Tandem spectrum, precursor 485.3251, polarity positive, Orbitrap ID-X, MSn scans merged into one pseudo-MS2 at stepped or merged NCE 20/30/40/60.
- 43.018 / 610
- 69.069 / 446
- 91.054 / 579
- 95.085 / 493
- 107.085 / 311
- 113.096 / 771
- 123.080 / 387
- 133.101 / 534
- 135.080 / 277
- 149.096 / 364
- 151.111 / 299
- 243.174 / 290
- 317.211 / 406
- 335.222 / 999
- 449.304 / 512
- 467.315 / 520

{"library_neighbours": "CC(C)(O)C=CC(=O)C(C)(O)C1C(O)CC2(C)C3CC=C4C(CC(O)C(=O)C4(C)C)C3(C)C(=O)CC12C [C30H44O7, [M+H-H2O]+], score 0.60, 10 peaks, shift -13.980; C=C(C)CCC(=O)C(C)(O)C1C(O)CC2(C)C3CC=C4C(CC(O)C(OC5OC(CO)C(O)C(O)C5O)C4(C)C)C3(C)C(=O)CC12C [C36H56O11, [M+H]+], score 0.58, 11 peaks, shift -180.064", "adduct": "[M+H-2H2O]+", "formula": "C30H48O7", "class": "Steroids and steroid derivatives", "np_class": "Terpenoids > Triterpenoids", "smiles": "C(C)(C)(O)CCC(=O)C(C)(O)C1C(O)CC2(C)C3CC=C4C(CC(O)C(O)C4(C)C)C3(C)C(=O)CC12C", "name": "Cucurbitacin IIb", "main_family": "Cucurbitaceae"}
